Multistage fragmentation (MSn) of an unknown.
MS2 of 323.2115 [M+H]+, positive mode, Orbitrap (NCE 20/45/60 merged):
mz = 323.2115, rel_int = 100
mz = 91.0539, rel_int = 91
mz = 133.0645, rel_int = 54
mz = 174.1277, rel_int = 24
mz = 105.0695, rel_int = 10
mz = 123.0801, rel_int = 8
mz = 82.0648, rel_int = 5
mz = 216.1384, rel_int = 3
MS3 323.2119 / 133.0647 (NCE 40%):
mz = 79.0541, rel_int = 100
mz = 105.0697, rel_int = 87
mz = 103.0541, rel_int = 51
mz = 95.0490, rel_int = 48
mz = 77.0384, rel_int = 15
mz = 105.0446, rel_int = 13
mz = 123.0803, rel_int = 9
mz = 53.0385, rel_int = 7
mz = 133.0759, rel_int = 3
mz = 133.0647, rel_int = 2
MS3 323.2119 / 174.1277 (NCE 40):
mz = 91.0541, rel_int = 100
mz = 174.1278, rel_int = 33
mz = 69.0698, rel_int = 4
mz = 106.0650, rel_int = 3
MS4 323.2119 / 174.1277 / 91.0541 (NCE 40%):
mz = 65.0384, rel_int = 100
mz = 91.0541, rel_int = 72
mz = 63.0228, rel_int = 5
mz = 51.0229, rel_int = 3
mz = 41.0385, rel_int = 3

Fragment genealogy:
C21H27N2O+, minus C12H18N2 gives C9H9O+
C21H27N2O+, minus C9H11NO gives C12H16N+, minus C5H9N gives C7H7+
Proposed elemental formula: C21H26N2O
Report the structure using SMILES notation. Cc1cc(C)cc(C(=O)NC2CCN(Cc3ccccc3)CC2)c1
